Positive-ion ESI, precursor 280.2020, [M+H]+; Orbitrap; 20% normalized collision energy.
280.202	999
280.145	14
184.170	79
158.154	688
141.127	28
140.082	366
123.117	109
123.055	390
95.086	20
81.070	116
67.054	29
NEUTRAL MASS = 279.1947
FORMULA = C15H25N3O2
SMILES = CC(NC(CCO)C1CCCCC1)c1ccc(=O)[nH]n1
